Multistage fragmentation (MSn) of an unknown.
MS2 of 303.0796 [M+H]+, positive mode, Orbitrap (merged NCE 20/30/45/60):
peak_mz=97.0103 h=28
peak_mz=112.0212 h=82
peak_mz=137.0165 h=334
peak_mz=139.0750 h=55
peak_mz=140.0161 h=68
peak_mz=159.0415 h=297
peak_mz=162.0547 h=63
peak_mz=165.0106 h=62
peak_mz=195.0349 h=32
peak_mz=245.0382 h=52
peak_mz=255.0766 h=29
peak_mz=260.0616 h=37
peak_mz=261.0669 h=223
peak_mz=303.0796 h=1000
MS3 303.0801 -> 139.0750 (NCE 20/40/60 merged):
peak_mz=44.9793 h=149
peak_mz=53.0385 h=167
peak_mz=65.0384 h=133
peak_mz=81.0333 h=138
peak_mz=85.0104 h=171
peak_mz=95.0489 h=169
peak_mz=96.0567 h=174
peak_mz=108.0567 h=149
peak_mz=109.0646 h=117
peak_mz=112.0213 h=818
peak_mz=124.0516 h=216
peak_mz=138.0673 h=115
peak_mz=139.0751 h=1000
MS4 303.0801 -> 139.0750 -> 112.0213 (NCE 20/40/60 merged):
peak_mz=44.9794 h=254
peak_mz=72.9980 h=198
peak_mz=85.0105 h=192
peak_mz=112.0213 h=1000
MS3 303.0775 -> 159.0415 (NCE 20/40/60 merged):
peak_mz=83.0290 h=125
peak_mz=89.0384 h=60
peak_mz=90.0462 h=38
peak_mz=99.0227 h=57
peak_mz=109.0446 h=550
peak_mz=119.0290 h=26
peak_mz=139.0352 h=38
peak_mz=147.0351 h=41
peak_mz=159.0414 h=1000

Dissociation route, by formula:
C15H15N2O3S+ -(C7H4N2OS)-> C8H11O2+
1. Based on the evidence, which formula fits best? C15H14N2O3S
2. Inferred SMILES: c1occc1-c1csc(Nc2ccc(OC)cc2OC)n1
